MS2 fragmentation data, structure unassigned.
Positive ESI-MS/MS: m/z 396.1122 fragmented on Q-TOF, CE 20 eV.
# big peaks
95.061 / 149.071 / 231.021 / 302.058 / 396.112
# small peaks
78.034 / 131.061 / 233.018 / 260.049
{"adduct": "[M+H]+", "fragments": "302.058 C16H13ClNO3+, 231.021 C13H8ClO2+, 149.071 C8H9N2O+", "formula": "C21H18ClN3O3", "groups": "amide; benzene ring; pyridine; aryl chloride", "smiles": "O=C(CCNC(=O)c1ccc(Oc2cccc(Cl)c2)cc1)Nc1ccccn1"}
